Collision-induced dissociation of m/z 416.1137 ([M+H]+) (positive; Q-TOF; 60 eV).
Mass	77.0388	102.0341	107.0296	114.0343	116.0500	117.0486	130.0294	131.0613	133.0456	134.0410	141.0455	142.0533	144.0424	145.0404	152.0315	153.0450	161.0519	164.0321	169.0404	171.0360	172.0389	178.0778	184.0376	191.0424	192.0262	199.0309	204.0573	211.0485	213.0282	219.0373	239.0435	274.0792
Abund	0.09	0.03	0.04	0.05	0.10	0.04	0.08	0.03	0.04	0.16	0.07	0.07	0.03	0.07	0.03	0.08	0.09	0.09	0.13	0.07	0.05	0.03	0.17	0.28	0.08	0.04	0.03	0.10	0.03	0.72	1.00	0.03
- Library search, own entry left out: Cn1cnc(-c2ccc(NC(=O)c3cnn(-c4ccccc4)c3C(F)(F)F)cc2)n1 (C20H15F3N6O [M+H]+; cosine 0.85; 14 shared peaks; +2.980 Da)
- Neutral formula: C20H13F4N5O
- Report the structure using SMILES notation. O=C(Nc1ccc(-n2cccn2)c(F)c1)c1cnn(-c2ccccc2)c1C(F)(F)F
